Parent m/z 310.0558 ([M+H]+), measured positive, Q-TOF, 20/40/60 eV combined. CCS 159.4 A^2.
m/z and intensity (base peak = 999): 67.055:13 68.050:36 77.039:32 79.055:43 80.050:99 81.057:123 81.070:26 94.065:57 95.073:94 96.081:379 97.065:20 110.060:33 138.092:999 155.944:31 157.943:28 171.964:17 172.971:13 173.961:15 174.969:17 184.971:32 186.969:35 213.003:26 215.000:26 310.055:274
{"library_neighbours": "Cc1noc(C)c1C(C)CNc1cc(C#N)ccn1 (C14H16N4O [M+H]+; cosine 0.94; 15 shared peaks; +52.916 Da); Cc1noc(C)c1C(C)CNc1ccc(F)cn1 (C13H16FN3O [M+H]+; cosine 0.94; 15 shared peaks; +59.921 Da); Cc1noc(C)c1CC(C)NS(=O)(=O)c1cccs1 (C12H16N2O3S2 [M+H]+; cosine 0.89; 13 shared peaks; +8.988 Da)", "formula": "C13H16BrN3O", "fragments": "138.092 C8H12NO+; 110.060 C6H8NO+; 96.081 C6H10N+; 95.073 C6H9N+; 94.065 C6H8N+; 81.057 C5H7N+; 80.050 C5H6N+; 68.050 C4H6N+", "smiles": "c1(C(C)CNc2ccc(Br)cn2)c(C)noc1C"}
